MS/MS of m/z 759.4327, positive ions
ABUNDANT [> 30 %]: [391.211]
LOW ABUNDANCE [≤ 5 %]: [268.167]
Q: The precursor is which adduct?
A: [2M+Na]+
Q: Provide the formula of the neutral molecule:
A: C21H28N4O2
Q: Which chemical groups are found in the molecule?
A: methoxy, urea, benzene ring, pyrazole
Q: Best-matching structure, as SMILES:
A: C1c2ccc(OC)cc2CN(C(=O)Nc2ccn(C)n2)C1C1CCCCC1
Q: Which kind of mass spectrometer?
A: Bruker timsTOF Pro 2
Q: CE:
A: stepped 20/40/60 eV
Q: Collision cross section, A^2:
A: 286.0
